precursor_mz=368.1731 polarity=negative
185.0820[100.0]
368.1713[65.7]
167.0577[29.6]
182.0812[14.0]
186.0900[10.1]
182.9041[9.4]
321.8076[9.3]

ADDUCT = [M-H]-
CANDIDATE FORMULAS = C19H23N5O3 (+0.8 ppm), C16H27ClF3N3O (+2.4 ppm), C18H28ClN3O3 (-4.2 ppm); 26 CHNOPSFCl formulas within 5 ppm
FORMULA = C19H23N5O3
PRECURSOR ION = C19H22N5O3-
RDBE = 11
CLASS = Benzodiazines
NAME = trimetrexate
SMILES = COc1cc(NCc2ccc3nc(N)nc(N)c3c2C)cc(OC)c1OC
INSTRUMENT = Orbitrap ID-X
COLLISION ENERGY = NCE 20
